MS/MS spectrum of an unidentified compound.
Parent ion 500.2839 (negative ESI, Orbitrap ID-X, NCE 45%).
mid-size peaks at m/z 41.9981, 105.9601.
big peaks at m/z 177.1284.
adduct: [M-H]-
neutral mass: 501.2913
fragments: 177.1284 C12H17O-; 105.9601 CNO3S-; 41.9981 CNO-
formula: C29H43NO4S
rdbe: 9
class: Lipids and lipid-like molecules > Prenol lipids > Monoterpenoids
groups: amide, sulfonamide, benzene ring
smiles: CC(C)c1cc(C(C)C)c(CC(=O)NS(=O)(=O)Oc2c(C(C)C)cccc2C(C)C)c(C(C)C)c1
name: Avasimibe
